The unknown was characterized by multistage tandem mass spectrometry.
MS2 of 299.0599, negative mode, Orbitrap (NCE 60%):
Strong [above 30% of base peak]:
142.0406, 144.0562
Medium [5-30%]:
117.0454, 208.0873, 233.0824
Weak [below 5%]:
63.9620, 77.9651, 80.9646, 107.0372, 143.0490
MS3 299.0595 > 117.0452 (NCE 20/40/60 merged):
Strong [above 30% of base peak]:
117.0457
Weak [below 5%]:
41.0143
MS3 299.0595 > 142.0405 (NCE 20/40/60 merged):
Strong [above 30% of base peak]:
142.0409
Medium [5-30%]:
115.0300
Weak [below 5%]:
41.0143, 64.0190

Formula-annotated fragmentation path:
C14H11N4O2S- -(C6H7NO2S)-> C8H4N3-
Adduct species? [M-H]-. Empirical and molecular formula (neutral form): C14H12N4O2S. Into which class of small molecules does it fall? Organoheterocyclic compounds > Diazanaphthalenes > Benzodiazines. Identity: sulfaquinoxaline. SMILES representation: c1cc(N)ccc1S(=O)(=O)Nc1cnc2ccccc2n1.
